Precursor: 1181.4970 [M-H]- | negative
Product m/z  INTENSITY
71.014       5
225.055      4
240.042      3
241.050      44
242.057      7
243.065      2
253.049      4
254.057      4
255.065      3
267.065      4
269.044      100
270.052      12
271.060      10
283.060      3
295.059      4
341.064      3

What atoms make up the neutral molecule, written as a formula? C57H82O26. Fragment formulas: 71.014 C3H3O2-. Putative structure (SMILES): O1C(OC2CC(OC3CC(OC4C(=O)c5c(cc6cc(OC7CC(OC8CC(O)C(OC)C(C)O8)C(OC(C)=O)C(C)O7)c(C)c(O)c6c5O)CC4C(OC)C(=O)C(O)C(C)O)OC(C)C3O)OC(C)C2O)CC(C)(O)C(OC(C)=O)C1C. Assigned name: chromomycin a3. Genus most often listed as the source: Streptomyces. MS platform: Orbitrap ID-X. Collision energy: 60% (normalized).
